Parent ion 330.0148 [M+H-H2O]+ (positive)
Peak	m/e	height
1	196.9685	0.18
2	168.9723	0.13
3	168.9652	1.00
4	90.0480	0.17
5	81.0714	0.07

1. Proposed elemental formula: C13H18BrNO3S
2. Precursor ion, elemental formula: C13H17BrNO2S+
3. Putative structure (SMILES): N(CC1CCCC1O)S(=O)(=O)c1cc(C)ccc1Br
4. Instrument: Bruker timsTOF Pro 2
5. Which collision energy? 40 eV
6. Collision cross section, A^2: 166.9
